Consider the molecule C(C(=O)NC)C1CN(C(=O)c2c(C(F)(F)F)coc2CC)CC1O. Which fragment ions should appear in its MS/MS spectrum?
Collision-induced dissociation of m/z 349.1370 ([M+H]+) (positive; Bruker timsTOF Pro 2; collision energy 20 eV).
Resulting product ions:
strong (>30%): 349.1373 331.1264 191.0318
medium (5-30%): 329.1318 309.1254 289.1185 259.1087 142.0868 141.1026 124.0759 123.0922
weak (<5%): 318.0957 271.1072 258.0744 185.0923 169.0303
